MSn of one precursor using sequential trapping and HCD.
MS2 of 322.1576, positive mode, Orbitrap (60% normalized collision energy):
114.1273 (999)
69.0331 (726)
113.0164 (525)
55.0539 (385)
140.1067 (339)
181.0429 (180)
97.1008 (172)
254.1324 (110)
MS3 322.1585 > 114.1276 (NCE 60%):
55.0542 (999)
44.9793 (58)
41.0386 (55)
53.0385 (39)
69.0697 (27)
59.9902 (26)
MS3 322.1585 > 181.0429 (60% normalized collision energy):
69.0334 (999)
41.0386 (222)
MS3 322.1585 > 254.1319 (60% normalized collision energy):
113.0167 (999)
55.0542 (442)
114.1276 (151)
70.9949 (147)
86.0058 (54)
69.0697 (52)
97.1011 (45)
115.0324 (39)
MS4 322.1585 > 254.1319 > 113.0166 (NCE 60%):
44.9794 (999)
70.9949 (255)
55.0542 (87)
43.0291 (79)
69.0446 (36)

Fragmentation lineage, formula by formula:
C16H24N3O2S+ -(C9H8N2O2S)-> C7H16N+
C16H24N3O2S+ -(C8H15NO)-> C8H9N2OS+
C16H24N3O2S+ -(C4H4O)-> C12H20N3OS+ -(C8H15NO)-> C4H5N2S+
Adduct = [M+H]+
Formula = C16H23N3O2S
Smiles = CCC1CCCCN1C(=O)Cc1csc(NC(=O)C2CC2)n1
